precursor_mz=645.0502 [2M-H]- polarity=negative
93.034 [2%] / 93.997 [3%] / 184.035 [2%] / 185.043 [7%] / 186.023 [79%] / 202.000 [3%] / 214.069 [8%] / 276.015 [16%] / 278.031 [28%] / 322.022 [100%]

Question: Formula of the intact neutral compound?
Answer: C14H13NO4S2
Question: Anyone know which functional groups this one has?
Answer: carboxylic acid; sulfonamide; benzene ring
Question: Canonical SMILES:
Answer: CNS(=O)(=O)c1ccc(Sc2ccccc2C(=O)O)cc1
Question: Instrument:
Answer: Bruker timsTOF Pro 2
Question: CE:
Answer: 20/40/60 eV combined
Question: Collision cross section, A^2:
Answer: 229.0
